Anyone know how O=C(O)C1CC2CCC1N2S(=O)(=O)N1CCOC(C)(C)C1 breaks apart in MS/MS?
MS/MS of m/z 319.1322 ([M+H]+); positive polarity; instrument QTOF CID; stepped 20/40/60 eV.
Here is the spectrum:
(80.0505,42) (84.0817,44) (114.0921,44) (115.0998,38) (116.1077,37) (124.0764,93) (142.0869,28) (168.1028,35) (182.1183,25) (247.0758,36) (255.1711,43) (319.1330,100)
Collision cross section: 164.9
